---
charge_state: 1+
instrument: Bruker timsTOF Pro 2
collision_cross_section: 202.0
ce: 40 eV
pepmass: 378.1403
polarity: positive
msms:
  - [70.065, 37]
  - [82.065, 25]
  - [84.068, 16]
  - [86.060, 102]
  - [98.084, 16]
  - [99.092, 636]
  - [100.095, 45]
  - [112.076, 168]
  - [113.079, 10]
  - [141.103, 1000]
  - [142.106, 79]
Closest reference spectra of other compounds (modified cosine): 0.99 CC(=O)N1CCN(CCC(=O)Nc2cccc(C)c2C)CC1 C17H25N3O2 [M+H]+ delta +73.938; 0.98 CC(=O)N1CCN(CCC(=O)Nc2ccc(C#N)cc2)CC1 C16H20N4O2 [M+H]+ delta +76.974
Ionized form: [M+H]+
Write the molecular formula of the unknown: C17H20FN5O2S
Annotated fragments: 141.103 C7H13N2O+; 112.076 C6H10NO+; 99.092 C5H11N2+; 86.060 C4H8NO+; 70.065 C4H8N+
Count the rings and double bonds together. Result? 10
Which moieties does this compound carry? amide, tertiary amine, benzene ring, piperazine, aryl fluoride
Any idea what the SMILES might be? CC(=O)N1CCN(Cc2nnc(C(=O)NCc3ccc(F)cc3)s2)CC1
Putative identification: 5-[(4-acetylpiperazin-1-yl)methyl]-N-[(4-fluorophenyl)methyl]-1,3,4-thiadiazole-2-carboxamide
